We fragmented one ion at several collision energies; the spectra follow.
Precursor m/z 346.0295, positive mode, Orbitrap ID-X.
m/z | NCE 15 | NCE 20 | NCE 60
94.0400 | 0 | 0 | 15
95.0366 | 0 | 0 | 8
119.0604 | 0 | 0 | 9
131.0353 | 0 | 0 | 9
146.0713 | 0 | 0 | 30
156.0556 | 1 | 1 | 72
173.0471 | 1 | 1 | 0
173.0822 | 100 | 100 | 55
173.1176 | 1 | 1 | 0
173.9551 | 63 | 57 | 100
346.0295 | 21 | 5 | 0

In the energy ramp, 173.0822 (C9H9N4+) starts as the base peak and 173.9551 (C5H5BrNO+) ends as it.
{"adduct": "[M+H]+", "formula": "C14H12BrN5O", "smiles": "N#Cc1nccnc1N1CCC(Oc2ccncc2Br)C1"}
